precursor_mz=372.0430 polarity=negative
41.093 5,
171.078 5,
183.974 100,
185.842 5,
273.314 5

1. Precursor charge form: [M-H]-
2. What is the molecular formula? C17H13Cl2N5O
3. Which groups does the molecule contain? amide, benzene ring, pyrazole, pyrimidine, aryl chloride
4. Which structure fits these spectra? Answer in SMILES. O=C(Nc1cnc(C2CC2)nc1)c1cnn(-c2ccc(Cl)cc2Cl)c1
5. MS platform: Bruker timsTOF Pro 2
6. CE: 60 eV
7. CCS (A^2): 210.7
